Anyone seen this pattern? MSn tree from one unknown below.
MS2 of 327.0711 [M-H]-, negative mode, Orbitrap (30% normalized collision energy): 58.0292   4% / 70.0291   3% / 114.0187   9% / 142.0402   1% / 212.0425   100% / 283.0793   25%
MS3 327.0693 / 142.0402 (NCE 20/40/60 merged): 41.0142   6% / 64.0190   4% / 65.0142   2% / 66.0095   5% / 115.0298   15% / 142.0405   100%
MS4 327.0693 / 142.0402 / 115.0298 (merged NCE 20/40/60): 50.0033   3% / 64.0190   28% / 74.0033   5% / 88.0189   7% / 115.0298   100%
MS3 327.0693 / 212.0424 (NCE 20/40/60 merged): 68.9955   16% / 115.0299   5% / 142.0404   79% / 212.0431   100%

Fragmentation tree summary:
C13H10F3N4O3-, minus C5H6F3NO3 gives C8H4N3-, minus CHN gives C7H3N2-
C13H10F3N4O3-, minus C4H5NO3 gives C9H5F3N3-
1. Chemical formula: C13H11F3N4O3
2. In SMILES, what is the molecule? NC(=O)CC(Nc1nc(C(F)(F)F)nc2ccccc12)C(=O)O
